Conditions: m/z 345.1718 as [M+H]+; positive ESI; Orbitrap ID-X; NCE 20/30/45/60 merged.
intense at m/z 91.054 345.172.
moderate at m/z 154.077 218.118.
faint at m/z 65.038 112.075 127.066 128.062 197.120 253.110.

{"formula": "C18H21FN4O2", "fragments": "218.118 C13H16NO2+; 154.077 C7H9FN3+; 91.054 C7H7+", "diagnostic_ions": "91.054 = benzyl/tropylium", "name": "2-(benzyloxy)-1-[4-(5-fluoro-6-methylpyrimidin-4-yl)piperazin-1-yl]ethan-1-one", "smiles": "c1ccccc1COCC(=O)N1CCN(c2ncnc(C)c2F)CC1"}
